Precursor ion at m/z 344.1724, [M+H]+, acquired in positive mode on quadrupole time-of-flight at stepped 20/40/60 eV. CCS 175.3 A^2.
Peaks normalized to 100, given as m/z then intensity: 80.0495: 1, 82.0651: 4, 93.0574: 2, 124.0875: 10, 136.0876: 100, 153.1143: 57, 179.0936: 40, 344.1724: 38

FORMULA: C17H21N5O3
GROUPS: urea; benzene ring
SMILES: O=C(NCc1nnc2n1CCCC2)NCC1COc2ccccc2O1
NAME: 1-[(2,3-dihydro-1,4-benzodioxin-2-yl)methyl]-3-({5H,6H,7H,8H-[1,2,4]triazolo[4,3-a]pyridin-3-yl}methyl)urea
